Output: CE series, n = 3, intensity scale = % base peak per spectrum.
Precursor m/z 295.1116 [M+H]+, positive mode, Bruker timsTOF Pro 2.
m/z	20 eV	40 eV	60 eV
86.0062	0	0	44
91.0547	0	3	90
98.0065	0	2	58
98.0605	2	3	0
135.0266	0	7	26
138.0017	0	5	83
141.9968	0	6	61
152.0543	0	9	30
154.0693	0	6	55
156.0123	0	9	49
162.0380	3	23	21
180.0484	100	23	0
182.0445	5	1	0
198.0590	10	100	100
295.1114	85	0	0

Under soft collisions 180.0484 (C9H10NOS+) leads; under hard collisions 198.0590 (C9H12NO2S+) leads.
Assign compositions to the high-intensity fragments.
198.0590 C9H12NO2S+; 180.0484 C9H10NOS+; 162.0380 C9H8NS+; 156.0123 C6H6NO2S+; 154.0693 C8H12NS+; 152.0543 C8H10NS+; 141.9968 C5H4NO2S+; 138.0017 C6H4NOS+
Which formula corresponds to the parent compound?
C14H18N2O3S
Structural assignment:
O=C1CC(COC(=O)c2scnc2C2CCCC2)CN1
